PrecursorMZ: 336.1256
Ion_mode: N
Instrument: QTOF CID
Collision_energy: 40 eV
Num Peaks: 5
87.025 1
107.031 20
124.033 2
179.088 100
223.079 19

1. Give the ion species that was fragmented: [M-H]-
2. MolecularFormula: C17H20FNO5
3. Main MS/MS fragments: 223.079 C12H12FO3-, 179.088 C11H12FO-, 107.031 C7H4F-
4. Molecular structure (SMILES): O=C(O)C1COCCN1C(=O)c1ccc(F)c(COCC2CC2)c1
